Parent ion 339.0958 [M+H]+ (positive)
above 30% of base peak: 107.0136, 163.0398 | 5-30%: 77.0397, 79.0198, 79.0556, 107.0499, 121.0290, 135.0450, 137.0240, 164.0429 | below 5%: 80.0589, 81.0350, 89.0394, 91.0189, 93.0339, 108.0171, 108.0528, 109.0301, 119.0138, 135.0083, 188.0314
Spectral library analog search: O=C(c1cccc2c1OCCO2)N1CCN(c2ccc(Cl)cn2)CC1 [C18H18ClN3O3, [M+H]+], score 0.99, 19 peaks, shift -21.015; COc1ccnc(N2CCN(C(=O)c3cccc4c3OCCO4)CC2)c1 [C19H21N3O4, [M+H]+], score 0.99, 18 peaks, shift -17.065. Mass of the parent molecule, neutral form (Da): 338.0878. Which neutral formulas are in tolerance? C19H15FN2OS (-1.1 ppm), C16H13F3N2O3 (+2.1 ppm), C13H20ClF5S (-2.7 ppm), C24H15Cl (+6.8 ppm), C8H21Cl2FN6OS (+7.9 ppm); 99 CHNOPSFCl formulas within 10 ppm. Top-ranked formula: C16H13F3N2O3. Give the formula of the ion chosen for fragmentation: C16H14F3N2O3+. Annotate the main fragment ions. 163.0398 C9H7O3+, 137.0240 C7H5O3+. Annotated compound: N-(pyridin-2-yl)-N-(2,2,2-trifluoroethyl)-2,3-dihydro-1,4-benzodioxine-5-carboxamide. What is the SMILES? c1cccnc1N(CC(F)(F)F)C(=O)c1cccc2c1OCCO2. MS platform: Bruker timsTOF Pro 2. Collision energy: 60 eV. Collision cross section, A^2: 167.8.
